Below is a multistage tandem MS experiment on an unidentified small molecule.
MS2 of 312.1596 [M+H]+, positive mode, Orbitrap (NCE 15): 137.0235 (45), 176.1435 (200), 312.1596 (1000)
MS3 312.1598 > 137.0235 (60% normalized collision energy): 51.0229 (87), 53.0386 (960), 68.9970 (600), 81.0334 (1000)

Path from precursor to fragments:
C19H22NO3+ -(C12H17N)-> C7H5O3+
Formula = C19H21NO3
Smiles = O=C(c1ccc(O)cc1O)N1CCCCC1Cc1ccccc1
